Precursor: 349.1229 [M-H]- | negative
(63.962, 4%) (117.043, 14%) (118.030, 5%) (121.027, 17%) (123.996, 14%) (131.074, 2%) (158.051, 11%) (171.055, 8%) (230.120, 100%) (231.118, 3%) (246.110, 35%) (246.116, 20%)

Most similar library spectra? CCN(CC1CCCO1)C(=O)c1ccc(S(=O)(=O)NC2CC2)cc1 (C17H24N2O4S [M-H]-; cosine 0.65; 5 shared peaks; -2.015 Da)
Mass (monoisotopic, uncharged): 350.1300
Identify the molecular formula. C17H22N2O4S
For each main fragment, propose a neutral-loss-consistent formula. 118.030 C7H4NO-, 63.962 O2S-
Structure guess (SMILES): C1(C2CC2)COCCN1C(=O)c1ccc(S(=O)(=O)NC2CC2)cc1
Structure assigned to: N-cyclopropyl-4-(3-cyclopropylmorpholine-4-carbonyl)benzene-1-sulfonamide
Which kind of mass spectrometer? Bruker timsTOF Pro 2
Collision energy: 60 eV
Collision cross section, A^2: 185.4
